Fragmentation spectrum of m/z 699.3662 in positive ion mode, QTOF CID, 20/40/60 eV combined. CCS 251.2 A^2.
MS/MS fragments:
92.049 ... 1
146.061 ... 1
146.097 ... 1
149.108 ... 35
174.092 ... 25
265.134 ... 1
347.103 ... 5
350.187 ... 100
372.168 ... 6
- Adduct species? [2M+H]+
- Elemental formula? C21H23N3O2
- Give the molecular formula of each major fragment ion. 350.187 C21H24N3O2+, 174.092 C11H12NO+, 149.108 C9H13N2+
- Common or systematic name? N-cyclopropyl-2-(4-ethoxy-1H-indol-3-yl)-N-[(pyridin-3-yl)methyl]acetamide
- Which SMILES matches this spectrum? CCOc1cccc2[nH]cc(CC(=O)N(Cc3cccnc3)C3CC3)c12
